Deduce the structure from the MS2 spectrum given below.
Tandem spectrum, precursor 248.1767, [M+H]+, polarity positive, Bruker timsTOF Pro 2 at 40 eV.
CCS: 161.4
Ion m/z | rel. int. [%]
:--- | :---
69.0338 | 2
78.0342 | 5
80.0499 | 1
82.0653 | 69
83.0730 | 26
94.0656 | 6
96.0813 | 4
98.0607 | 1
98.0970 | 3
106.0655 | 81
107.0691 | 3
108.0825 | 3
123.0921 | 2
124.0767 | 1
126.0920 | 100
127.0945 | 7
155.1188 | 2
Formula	C14H21N3O
Groups	amide; tertiary amine; pyridine; pyrrolidine
Smiles	C(CNC(=O)CC1CCN(C)C1)c1ccccn1
